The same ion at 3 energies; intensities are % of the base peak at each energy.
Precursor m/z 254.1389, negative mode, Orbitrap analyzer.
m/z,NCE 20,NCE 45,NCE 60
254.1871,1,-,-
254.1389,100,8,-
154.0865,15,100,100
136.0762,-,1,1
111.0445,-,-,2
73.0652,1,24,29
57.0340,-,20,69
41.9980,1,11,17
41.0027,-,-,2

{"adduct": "[M-H]-", "fragments": "73.0652 C4H9O-; 57.0340 C3H5O-; 41.9980 CNO-", "formula": "C13H21NO4", "smiles": "CC(C)(C)OC(=O)N1CC2CCCC2(C(=O)O)C1"}
